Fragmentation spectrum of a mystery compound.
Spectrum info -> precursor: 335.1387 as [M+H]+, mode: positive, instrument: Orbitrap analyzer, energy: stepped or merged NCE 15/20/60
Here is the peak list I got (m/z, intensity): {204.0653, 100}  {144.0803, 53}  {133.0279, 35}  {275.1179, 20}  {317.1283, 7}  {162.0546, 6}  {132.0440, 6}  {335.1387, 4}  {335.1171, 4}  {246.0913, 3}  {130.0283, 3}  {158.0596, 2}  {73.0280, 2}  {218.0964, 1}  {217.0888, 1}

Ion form [M+H]+; neutral M computed as 335.1387 - 1.0073 = 334.1314.
Formula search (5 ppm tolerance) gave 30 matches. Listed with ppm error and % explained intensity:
C10H16F2N8O3 +0.2 ppm, 98%
C20H18N2O3 -1.0 ppm, 100%
C15H19ClN6O +1.6 ppm, 98%
C20H18N2O3 explains the most fragment signal, so it is taken as the formula (-1.0 ppm, 13 rings plus double bonds).
My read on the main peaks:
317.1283 C20H17N2O2+, loss of water (H2O)
275.1179 C18H15N2O+, loss of acetic acid (C2H4O2)
204.0653 C11H10NO3+, loss of C9H9N
162.0546 C9H8NO2+, loss of C11H11NO
144.0803 C10H10N+, loss of C10H9NO3
132.0440 C8H6NO+, loss of C12H13NO2
Fragment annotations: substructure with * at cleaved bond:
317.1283 *C(=O)CCN1C(=O)c2ccccc2C1c1c(C)[nH]c2ccccc12
275.1179 *CN1C(=O)c2ccccc2C1c1c(C)[nH]c2ccccc12
204.0653 *C1c2ccccc2C(=O)N1CCC(=O)O
144.0803 *C(*)c1c(C)[nH]c2ccccc12
Taken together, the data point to Cc1[nH]c2ccccc2c1C1c2ccccc2C(=O)N1CCC(=O)O (C20H18N2O3).
